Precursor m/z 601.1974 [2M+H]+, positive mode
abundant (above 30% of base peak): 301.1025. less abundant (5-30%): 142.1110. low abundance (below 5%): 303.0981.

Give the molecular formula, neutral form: C13H17FN2O3S. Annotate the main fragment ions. 142.1110 C7H14N2O+. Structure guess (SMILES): CC(C(=O)N1CCC(N)C1)S(=O)(=O)c1ccc(F)cc1. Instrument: Bruker timsTOF Pro 2. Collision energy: 40 eV. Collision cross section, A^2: 234.3.
